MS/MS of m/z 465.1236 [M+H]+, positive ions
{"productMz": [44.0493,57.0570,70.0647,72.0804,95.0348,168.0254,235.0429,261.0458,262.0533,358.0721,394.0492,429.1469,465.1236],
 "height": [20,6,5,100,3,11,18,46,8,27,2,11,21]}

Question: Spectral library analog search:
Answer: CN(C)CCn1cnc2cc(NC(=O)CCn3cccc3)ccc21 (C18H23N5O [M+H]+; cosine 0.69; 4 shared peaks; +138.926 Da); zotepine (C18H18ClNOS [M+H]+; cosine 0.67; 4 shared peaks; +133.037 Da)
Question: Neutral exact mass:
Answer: 464.1151
Question: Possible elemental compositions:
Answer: C24H16N8OS (-1.0 ppm), C21H28ClF2O3PS (+2.1 ppm), C18H18ClF5N6O (+2.7 ppm), C12H25F4N2O10P (-4.2 ppm); 185 CHNOPSFCl formulas within 5 ppm
Question: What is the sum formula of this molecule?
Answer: C18H18ClF5N6O
Question: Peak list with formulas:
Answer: 429.1469 C18H18F5N6O+; 358.0721 C14H9F5N5O+; 262.0533 C11H6F2N5O+; 72.0804 C4H10N+; 44.0493 C2H6N+
Question: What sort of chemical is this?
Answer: Pyrimidines and pyrimidine derivatives
Question: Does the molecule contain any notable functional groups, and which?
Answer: secondary amine; benzene ring; pyrimidine; trifluoromethyl; aryl fluoride; aryl chloride
Question: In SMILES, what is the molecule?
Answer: CNCCCOc1cc(F)c(-c2c(Cl)nc3ncnn3c2NC(C)C(F)(F)F)c(F)c1
Question: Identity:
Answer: Cevipabulin
Question: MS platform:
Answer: Orbitrap ID-X
Question: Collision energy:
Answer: merged NCE 20/30/45/60
